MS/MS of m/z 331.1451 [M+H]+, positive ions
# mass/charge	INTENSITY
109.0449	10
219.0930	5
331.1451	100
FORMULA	C18H19FN2O3
DIAGNOSTIC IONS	109.0449 = fluorobenzyl
RDBE	10
SMILES	O=C(Nc1ccc(=O)n(Cc2cccc(F)c2)c1)C1CCCOC1
INSTRUMENT	Orbitrap ID-X
COLLISION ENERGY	NCE 15%
